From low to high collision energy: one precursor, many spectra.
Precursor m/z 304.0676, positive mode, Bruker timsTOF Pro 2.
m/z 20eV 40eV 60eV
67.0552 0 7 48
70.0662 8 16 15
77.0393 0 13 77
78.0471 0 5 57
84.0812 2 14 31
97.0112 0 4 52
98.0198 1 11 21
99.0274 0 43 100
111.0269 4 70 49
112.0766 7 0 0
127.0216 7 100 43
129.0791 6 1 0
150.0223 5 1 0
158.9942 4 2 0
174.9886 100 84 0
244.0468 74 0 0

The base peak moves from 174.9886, C6H7O2S2+, at the lowest energy to 99.0274, C5H7S+, at the highest.
Adduct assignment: [M+H]+
Elemental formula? C12H17NO4S2
Report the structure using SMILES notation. Cc1cc(C)c(S(=O)(=O)N(CCC(=O)O)C2CC2)s1
Known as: 3-(N-cyclopropyl-3,5-dimethylthiophene-2-sulfonamido)propanoic acid
